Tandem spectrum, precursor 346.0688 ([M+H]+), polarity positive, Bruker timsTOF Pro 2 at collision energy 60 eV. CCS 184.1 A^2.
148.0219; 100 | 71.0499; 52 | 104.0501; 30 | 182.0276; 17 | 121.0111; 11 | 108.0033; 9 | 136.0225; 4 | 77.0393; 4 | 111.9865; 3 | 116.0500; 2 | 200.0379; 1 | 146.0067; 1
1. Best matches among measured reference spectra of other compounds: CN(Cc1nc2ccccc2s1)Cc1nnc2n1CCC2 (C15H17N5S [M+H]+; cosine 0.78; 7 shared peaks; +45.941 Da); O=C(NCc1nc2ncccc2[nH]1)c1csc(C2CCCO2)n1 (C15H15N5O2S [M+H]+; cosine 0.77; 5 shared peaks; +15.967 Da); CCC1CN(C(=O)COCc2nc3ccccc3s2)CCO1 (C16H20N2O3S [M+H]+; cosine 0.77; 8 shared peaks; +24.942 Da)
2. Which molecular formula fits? C16H15N3O2S2
3. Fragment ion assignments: 182.0276 C8H8NO2S+; 148.0219 C8H6NS+; 71.0499 C4H7O+
4. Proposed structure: n1c(C(=O)NCc2nc3ccccc3s2)csc1C1CCCO1
5. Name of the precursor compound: N-[(1,3-benzothiazol-2-yl)methyl]-2-(oxolan-2-yl)-1,3-thiazole-4-carboxamide
